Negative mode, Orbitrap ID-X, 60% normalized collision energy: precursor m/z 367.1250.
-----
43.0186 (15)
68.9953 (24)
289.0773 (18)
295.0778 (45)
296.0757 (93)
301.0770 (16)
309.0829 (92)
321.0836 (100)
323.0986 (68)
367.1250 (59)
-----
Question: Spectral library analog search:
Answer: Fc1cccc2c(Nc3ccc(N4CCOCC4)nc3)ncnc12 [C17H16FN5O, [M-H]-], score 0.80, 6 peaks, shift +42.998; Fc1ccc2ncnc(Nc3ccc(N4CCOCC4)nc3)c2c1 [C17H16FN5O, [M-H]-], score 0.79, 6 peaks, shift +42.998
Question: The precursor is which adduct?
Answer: [M-H]-
Question: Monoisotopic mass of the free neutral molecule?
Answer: 368.1336
Question: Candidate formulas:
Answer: C16H27ClFO4P (+0.9 ppm), C21H18F2N2O2 (-3.7 ppm), C10H22FN8O2PS (+4.0 ppm), C14H23F6O2P (-4.6 ppm); 50 CHNOPSFCl formulas within 5 ppm
Question: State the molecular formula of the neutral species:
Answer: C21H18F2N2O2
Question: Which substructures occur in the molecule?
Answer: phenol; aniline nitrogen; benzene ring; pyridine; morpholine; aryl fluoride
Question: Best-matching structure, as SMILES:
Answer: Oc1c(F)cc(-c2cnccc2-c2ccc(N3CCOCC3)cc2)cc1F
